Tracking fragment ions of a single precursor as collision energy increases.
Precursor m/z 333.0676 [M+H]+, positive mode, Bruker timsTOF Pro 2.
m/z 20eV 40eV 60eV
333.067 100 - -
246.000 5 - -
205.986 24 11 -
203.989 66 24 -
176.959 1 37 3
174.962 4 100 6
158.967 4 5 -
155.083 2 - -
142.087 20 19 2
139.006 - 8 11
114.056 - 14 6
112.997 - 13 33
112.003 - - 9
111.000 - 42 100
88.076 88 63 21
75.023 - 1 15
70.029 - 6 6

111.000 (C6H4Cl+) becomes the base peak at high energy, while 333.067 (C13H18ClN2O4S+) holds that role at low energy.
Q: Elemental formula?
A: C13H17ClN2O4S
Q: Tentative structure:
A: O=C(CCNS(=O)(=O)c1ccccc1Cl)N1CCOCC1
Q: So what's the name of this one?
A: 2-chloro-N-[3-(morpholin-4-yl)-3-oxopropyl]benzene-1-sulfonamide
